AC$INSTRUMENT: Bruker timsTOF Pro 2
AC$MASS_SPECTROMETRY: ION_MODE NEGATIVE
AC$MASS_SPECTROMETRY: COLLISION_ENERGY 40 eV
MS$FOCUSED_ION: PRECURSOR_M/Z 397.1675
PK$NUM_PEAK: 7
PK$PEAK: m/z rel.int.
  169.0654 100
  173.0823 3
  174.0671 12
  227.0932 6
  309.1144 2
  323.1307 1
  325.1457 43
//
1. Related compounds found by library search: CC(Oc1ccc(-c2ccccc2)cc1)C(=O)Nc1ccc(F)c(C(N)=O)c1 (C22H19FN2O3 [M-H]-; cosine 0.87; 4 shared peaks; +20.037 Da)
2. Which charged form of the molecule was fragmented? [M-H]-
3. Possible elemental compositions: C24H22N4O2 (+1.3 ppm), C18H29F3O4S (+2.3 ppm), C22H21F3N4 (+7.4 ppm), C16H29F3N4S2 (-9.5 ppm); 102 CHNOPSFCl formulas within 10 ppm
4. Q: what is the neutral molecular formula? C24H22N4O2
5. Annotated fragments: 325.1457 C21H17N4-, 227.0932 C12H11N4O-, 173.0823 C9H9N4-, 169.0654 C12H9O-
6. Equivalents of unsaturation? 16
7. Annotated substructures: amide; benzene ring
8. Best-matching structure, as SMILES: CC(Oc1ccc(-c2ccccc2)cc1)C(=O)Nc1cccc(-c2nncn2C)c1
